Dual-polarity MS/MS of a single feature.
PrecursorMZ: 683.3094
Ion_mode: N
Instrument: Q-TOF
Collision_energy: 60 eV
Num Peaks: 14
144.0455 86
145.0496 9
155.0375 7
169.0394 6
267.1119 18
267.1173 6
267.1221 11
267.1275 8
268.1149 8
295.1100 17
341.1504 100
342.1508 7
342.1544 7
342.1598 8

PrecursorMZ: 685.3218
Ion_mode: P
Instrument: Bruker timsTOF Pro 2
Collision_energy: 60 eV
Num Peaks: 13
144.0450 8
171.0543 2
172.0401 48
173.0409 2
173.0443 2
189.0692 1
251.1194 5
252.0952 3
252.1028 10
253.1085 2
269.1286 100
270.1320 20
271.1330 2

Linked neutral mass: 342.1583 from 683.3094 as [2M-H]-; 342.1573 from 685.3218 as [2M+H]+
- Candidate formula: C19H22N2O4
- Major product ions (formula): from the [2M-H]- precursor, 341.1504 C19H21N2O4-, 295.1100 C17H15N2O3-, 267.1119 C16H15N2O2-, 169.0394 C10H5N2O-, 144.0455 C9H6NO-
- Assigned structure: CCOC(=O)C1(NC(=O)c2cc3ccccc3c(=O)[nH]2)CCCCC1
